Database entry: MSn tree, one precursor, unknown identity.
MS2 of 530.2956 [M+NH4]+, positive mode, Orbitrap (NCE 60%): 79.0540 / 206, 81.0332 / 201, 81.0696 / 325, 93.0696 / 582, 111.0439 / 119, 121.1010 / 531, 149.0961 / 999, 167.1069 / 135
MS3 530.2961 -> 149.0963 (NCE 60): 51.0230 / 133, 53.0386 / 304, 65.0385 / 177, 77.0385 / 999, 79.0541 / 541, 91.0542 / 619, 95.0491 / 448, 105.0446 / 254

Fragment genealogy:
C26H44NO10+ -(C16H31NO9)-> C10H13O+
{"formula": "C26H40O10", "name": "Cuniloside B", "smiles": "CC(C)(O)C1CC=C(C(=O)OCC2OC(OC(=O)C3=CCC(C(C)(C)O)CC3)C(O)C(O)C2O)CC1"}
